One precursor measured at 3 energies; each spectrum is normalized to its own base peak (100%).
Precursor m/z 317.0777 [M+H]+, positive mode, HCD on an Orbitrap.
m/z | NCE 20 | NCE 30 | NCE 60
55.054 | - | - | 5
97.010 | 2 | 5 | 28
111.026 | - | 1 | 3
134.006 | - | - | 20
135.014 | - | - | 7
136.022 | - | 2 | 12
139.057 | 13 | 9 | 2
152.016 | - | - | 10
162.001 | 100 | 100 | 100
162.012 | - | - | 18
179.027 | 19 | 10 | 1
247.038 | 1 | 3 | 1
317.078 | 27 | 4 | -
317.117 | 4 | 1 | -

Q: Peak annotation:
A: 179.027 C8H7N2OS+, 162.001 C8H4NOS+, 139.057 C8H11S+, 136.022 C7H6NS+, 134.006 C7H4NS+
Q: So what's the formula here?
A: C16H16N2OS2
Q: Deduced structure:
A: CC(C)(CNC(=O)c1ccc2ncsc2c1)c1ccsc1
